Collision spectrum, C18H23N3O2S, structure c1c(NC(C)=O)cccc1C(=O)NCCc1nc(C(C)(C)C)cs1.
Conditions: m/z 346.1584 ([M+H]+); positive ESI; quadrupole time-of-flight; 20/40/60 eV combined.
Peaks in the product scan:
(92.050,0.07) C6H6N+
(134.061,0.11) C8H8NO+
(152.054,0.12) C8H10NS+
(153.061,0.19) C8H11NS+
(162.056,0.21) C9H8NO2+
(168.085,1.00) C9H14NS+
(170.081,0.06)
(346.159,0.46) C18H24N3O2S+
